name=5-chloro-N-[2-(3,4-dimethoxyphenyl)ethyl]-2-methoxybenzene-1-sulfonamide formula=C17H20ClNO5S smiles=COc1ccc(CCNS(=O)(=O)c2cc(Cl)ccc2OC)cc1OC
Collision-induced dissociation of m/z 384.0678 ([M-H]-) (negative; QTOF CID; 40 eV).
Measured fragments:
64.969 (rel. 0.02) "HO2S-"
93.034 (rel. 0.03) "C6H5O-"
111.001 (rel. 0.26) "C6H4Cl-"
121.030 (rel. 1.00) "C7H5O2-"
136.055 (rel. 0.88)
140.999 (rel. 0.12)
141.012 (rel. 0.25) "C7H6ClO-"
141.980 (rel. 0.03)
174.961 (rel. 0.04) "C6H4ClO2S-"
204.970 (rel. 0.08)
204.974 (rel. 0.05) "C7H6ClO3S-"
219.984 (rel. 0.31) "C7H7ClNO3S-"
258.035 (rel. 0.03)
321.995 (rel. 0.03)
